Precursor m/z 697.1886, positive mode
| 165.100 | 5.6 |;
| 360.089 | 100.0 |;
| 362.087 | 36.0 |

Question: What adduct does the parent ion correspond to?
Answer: [2M+Na]+
Question: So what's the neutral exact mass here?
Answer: 337.0993
Question: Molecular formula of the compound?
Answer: C16H17ClFN3O2
Question: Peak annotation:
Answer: 165.100 C7H14N2NaO+
Question: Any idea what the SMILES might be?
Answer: c1cc(F)cc2c(Cl)c(C(=O)N3CCCCC3C(=O)NC)[nH]c12
Question: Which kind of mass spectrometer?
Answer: Bruker timsTOF Pro 2
Question: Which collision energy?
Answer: stepped 20/40/60 eV
Question: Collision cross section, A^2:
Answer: 252.1
